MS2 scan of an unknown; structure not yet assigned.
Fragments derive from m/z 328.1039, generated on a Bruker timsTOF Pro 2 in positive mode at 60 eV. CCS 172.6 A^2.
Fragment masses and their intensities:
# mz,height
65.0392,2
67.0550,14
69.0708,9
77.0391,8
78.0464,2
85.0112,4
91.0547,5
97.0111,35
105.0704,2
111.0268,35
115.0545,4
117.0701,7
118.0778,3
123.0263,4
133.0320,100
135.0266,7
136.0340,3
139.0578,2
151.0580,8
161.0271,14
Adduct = [M+H]+
Neutral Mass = 327.0963
Precursor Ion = C15H22NO3S2+
Fragments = 161.0271 C6H9O3S+, 133.0320 C5H9O2S+, 97.0111 C5H5S+
Formula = C15H21NO3S2
Rdbe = 6
Groups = amide; thiophene
Smiles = CC1(C)CN(C(=O)CC2CCS(=O)(=O)C2)C1c1cccs1
